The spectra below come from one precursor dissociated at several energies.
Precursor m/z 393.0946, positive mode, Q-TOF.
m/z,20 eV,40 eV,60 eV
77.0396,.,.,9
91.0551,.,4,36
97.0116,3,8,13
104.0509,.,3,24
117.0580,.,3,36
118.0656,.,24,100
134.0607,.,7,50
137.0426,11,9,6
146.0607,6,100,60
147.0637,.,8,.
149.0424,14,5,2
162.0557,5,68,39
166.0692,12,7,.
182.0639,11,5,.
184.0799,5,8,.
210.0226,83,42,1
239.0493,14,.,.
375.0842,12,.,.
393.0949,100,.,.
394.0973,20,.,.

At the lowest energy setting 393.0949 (C18H21N2O4S2+) is the base peak; at the highest, 118.0656 (C8H8N+) is.
Precursor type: [M+H]+
Based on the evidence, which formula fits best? C18H20N2O4S2
Tentative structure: s1ccc(C2CN(S(=O)(=O)c3ccc4c(c3)CCC(=O)N4)CC2CO)c1
